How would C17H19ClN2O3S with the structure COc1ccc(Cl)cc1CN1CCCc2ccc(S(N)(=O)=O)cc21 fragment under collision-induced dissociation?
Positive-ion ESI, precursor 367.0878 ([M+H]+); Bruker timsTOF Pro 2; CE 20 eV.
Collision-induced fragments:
(155.026 100) (C8H8ClO+);
(225.070 17) (C10H13N2O2S+);
(271.077 11);
(350.062 8) (C17H17ClNO3S+);
(251.131 5);
(125.016 4) (C5H5N2S+);
(286.100 2) (C17H17ClNO+);
(211.055 2)
